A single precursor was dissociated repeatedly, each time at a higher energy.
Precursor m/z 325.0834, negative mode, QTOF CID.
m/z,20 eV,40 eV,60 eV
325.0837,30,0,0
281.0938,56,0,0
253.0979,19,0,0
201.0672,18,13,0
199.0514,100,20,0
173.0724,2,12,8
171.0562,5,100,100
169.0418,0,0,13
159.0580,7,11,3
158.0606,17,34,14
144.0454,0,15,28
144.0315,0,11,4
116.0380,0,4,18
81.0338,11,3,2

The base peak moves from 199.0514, C11H7N2O2-, at the lowest energy to 171.0562, C10H7N2O-, at the highest.
Precursor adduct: [M-H]-. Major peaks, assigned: 281.0938 C16H13N2O3-, 253.0979 C15H13N2O2-, 201.0672 C11H9N2O2-, 199.0514 C11H7N2O2-, 173.0724 C10H9N2O-, 171.0562 C10H7N2O-, 169.0418 C10H5N2O-, 159.0580 C9H7N2O-. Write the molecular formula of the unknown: C17H14N2O5. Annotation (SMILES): O=C1c2ccccc2N2C(=O)CCC2(C(=O)O)N1Cc1ccco1. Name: 4-[(furan-2-yl)methyl]-1,5-dioxo-1H,2H,3H,3aH,4H,5H-pyrrolo[1,2-a]quinazoline-3a-carboxylic acid.
